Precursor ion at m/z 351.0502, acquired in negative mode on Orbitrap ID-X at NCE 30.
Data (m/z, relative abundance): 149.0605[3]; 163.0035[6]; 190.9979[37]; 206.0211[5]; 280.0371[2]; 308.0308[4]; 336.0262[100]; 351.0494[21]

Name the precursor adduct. [M-H]-
Which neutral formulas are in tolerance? C14H13ClN4O5 (+0.1 ppm), C11H13F5O7 (-1.9 ppm), C12H9FN6O6 (+2.0 ppm), C19H12O7 (-2.3 ppm), C10H19F2O7PS (+5.0 ppm); 72 CHNOPSFCl formulas within 5 ppm
Composition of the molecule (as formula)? C19H12O7
Assign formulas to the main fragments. 336.0262 C18H8O7-; 308.0308 C17H8O6-; 206.0211 C10H6O5-; 190.9979 C9H3O5-; 163.0035 C8H3O4-
Identify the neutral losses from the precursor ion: CH3 (a methyl radical) to 336.0262
Which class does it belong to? Phenylpropanoids and polyketides > Coumarins and derivatives > Hydroxycoumarins
Which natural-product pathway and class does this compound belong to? Shikimates and Phenylpropanoids > Coumarins > Simple coumarins
Record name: Daphnoretin
SMILES: COc1cc2cc(Oc3ccc4ccc(=O)oc4c3)c(=O)oc2cc1O
Producer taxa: Wikstroemia indica, Stellera chamaejasme and 33 more
